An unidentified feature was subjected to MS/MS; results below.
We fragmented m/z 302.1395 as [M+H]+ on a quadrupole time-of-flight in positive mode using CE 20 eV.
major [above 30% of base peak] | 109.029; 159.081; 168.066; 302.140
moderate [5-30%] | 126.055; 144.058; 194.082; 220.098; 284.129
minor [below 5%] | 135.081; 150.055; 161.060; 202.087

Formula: C17H19NO4
Groups: amide; alcohol; methoxy; benzene ring; pyrrolidine; furan
Smiles: COc1cccc(C2CC(O)CN2C(=O)c2occc2C)c1
